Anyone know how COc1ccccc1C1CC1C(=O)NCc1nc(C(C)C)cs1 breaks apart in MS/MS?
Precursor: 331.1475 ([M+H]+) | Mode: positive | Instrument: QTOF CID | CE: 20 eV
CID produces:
> 140.0534 115 <C7H10NS+>
> 147.0813 129 <C10H11O+>
> 157.0803 132 <C7H13N2S+>
> 160.0526 124 <C10H8O2+>
> 175.0758 999 <C11H11O2+>
> 313.1375 22 <C18H21N2OS+>
> 331.1479 662 <C18H23N2O2S+>
